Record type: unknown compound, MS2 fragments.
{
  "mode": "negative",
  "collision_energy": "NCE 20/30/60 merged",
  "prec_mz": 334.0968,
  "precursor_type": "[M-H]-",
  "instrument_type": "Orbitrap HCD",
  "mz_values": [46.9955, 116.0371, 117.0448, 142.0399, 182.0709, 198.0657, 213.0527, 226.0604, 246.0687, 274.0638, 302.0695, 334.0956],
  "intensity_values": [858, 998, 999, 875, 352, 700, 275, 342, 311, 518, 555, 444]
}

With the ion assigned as [M-H]-, the free molecule has mass 334.0968 + 1.0073 = 335.1041.
Formula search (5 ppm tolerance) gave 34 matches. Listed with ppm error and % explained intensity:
C9H18ClN9OS -0.8 ppm, 74%
C16H18ClN3O3 +1.2 ppm, 67%
C14H17N5O3S -3.4 ppm, 100%
C12H11F2N9O -4.1 ppm, 74%
The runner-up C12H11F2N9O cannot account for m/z 46.9955, which C14H17N5O3S explains as CH3S-.
Given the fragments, C14H17N5O3S is the most plausible formula (-3.4 ppm; RDBE 9).
Subformula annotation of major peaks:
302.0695 C13H12N5O2S-, loss of methanol (CH4O)
46.9955 CH3S-, loss of C13H13N5O3
What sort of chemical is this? Carboxylic acids and derivatives / Amino acids, peptides, and analogues
The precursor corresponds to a C14H17N5O3S species with structure COC(=O)C(CCSC)NC(=O)c1cccc(-n2cnnn2)c1.
